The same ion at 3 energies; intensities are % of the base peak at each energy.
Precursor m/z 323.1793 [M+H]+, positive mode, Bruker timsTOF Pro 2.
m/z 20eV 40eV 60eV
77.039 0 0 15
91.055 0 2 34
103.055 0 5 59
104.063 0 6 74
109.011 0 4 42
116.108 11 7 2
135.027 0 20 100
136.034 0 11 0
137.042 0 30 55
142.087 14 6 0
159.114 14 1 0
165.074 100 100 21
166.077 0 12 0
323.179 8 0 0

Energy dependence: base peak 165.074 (C10H13S+) at low CE -> 135.027 (C8H7S+) at high CE.
fragments	165.074 C10H13S+, 159.114 C7H15N2O2+, 142.087 C7H12NO2+, 137.042 C8H9S+, 136.034 C8H8S+, 135.027 C8H7S+, 116.108 C6H14NO+, 109.011 C6H5S+
formula	C17H26N2O2S
smiles	CCSc1ccc(C(C)NC(=O)N2CCCC(CO)C2)cc1
